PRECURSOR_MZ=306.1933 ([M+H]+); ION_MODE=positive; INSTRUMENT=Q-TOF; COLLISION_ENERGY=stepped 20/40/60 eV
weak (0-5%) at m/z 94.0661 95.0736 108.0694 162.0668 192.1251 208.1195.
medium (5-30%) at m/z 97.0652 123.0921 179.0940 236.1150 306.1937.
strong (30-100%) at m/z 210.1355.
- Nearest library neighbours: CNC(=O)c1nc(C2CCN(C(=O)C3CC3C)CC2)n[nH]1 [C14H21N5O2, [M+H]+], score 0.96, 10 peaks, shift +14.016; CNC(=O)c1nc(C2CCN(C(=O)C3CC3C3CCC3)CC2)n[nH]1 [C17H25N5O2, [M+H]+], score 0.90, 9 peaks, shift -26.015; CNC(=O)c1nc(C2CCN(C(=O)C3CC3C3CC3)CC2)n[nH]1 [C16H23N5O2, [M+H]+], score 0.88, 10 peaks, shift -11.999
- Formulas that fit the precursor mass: C15H23N5O2 (+2.8 ppm), C14H27NO6 (+7.2 ppm), C12H27N5O2S (-8.3 ppm), C12H24F5N3 (-9.9 ppm); 11 CHNOPSFCl formulas within 10 ppm
- So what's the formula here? C15H23N5O2
- SMILES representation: CNC(=O)c1nc(C2CCN(C(=O)C3CC3(C)C)CC2)n[nH]1
